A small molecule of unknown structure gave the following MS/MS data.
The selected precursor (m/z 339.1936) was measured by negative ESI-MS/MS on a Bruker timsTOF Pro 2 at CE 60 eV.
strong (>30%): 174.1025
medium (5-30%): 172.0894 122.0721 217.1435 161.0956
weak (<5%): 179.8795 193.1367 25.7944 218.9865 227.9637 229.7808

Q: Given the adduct [M-H]-, what is the neutral mass? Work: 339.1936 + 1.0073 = 340.2009 Da.
Elemental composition C18H24N6O (-0.8 ppm, RDBE 10), picked from 32 formulas within 10 ppm.
Peak-by-peak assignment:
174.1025 C10H12N3-, loss of C8H11N3O
172.0894 C10H10N3-, loss of C8H13N3O
122.0721 C6H8N3-, loss of C12H15N3O
Give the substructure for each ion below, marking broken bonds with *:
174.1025 *C(c1nc(C2CC2)n[nH]1)C(*)C1CC1
172.0894 *C(c1nc(C2CC2)n[nH]1)C(*)C1CC1
122.0721 *C(*)c1nc(C2CC2)n[nH]1
Spectrum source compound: Cc1[nH]nc(C(=O)N2CC(c3nc(C4CC4)n[nH]3)C(C3CC3)C2)c1C, C18H24N6O.
